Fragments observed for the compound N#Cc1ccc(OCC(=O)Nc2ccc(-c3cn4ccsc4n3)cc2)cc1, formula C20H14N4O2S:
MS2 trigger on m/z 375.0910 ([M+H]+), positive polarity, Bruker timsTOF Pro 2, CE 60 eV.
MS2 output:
• 258.052 82
• 256.055 1000
• 242.039 35
• 229.055 137
• 228.059 492
• 215.052 526
• 214.050 335
• 213.048 203
• 201.048 125
• 200.037 133
• 188.041 349
• 187.034 91
• 175.033 46
• 171.056 53
• 146.060 34
• 131.062 33
Collision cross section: 181.1
